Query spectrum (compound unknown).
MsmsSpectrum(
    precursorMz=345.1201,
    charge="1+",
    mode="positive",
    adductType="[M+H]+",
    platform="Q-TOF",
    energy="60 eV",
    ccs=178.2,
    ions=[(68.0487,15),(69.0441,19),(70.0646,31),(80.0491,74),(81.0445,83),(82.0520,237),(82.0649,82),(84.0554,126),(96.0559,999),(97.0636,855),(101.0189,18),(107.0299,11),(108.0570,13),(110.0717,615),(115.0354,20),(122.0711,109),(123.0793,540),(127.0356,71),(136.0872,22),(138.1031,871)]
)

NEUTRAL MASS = 344.1119
PRECURSOR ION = C14H19F2N4O2S+
FORMULA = C14H18F2N4O2S
SMILES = Cc1nnc(C(NS(=O)(=O)c2cc(F)c(C)cc2F)C(C)C)[nH]1
NAME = 2,5-difluoro-4-methyl-N-[2-methyl-1-(5-methyl-4H-1,2,4-triazol-3-yl)propyl]benzene-1-sulfonamide
